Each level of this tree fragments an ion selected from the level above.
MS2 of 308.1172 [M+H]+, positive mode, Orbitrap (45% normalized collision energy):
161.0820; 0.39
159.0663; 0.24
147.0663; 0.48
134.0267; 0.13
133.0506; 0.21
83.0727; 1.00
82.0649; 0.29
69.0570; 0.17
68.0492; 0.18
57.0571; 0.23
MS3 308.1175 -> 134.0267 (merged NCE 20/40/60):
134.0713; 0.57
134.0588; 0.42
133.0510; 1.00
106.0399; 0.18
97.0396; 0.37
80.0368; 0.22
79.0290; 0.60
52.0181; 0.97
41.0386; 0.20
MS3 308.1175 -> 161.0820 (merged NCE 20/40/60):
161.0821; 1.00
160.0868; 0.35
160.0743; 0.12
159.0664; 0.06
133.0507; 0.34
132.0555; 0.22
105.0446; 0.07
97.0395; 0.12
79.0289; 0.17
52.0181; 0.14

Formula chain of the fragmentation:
C13H18N5O2S+ -(C9H10N4)-> C4H8NO2S+
C13H18N5O2S+ -(C5H9NO2S)-> C8H9N4+
FORMULA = C13H17N5O2S
SMILES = N#Cc1nccnc1N1CCCN(S(=O)(=O)C2CC2)CC1
